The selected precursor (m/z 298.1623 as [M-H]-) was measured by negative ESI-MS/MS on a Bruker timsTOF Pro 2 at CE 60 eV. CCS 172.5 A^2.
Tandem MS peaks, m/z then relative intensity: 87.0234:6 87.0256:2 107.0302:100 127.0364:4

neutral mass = 299.1697
formula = C16H23F2NO2
fragments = 127.0364 C7H5F2-, 107.0302 C7H4F-, 87.0234 C7H3-
rdbe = 5
smiles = CCC(CC)(CCO)CNC(=O)c1cc(C)c(F)cc1F
